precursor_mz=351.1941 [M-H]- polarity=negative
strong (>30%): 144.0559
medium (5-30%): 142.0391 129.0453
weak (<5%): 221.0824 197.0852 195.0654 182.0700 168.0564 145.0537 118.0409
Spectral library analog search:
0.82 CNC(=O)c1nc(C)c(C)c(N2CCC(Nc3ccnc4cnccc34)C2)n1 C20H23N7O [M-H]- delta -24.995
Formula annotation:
C19H24N6O
Formula, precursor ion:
C19H23N6O-
rdbe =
11
Propose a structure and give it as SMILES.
CCN1CCOC(CNc2ccnc3ccncc23)C1c1ccnn1C
Instrument:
Bruker timsTOF Pro 2
Which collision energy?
60 eV
Collision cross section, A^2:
186.4
